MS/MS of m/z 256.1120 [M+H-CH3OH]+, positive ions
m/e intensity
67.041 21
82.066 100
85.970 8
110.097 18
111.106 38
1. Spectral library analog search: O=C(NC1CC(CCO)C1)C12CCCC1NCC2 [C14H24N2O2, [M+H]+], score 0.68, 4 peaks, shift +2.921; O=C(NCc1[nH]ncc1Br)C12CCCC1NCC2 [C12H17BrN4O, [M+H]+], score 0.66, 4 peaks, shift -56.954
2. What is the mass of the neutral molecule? 287.1304
3. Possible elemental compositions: C12H21N3O3S (+2.0 ppm), C12H24ClF2NS (+8.1 ppm), C14H19F2NO3 (-8.2 ppm); 26 CHNOPSFCl formulas within 10 ppm
4. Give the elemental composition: C12H21N3O3S
5. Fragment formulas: 111.106 C7H13N+; 110.097 C7H12N+; 85.970 C2NOS+; 82.066 C5H8N+; 67.041 C4H5N+
6. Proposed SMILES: COCC1CCCN(S(=O)(=O)c2cnn(C)c2)CC1
7. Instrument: Bruker timsTOF Pro 2
8. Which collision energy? 60 eV
9. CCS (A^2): 150.5
